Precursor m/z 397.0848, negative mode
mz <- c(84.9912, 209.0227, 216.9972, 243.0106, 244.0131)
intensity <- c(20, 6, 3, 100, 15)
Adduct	[M-H]-
Neutral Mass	398.0912
Formula	C18H17F3N2O3S
Fragments	243.0106 C11H6F3OS-; 84.9912 CF3O-
Groups	amide, lactam, benzene ring, thiophene, trifluoromethyl
Smiles	CC1(CNC(=O)c2ccc(-c3ccc(OC(F)(F)F)cc3)s2)CCC(=O)N1
Instrument	Bruker timsTOF Pro 2
Collision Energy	60 eV
Ccs	197.9
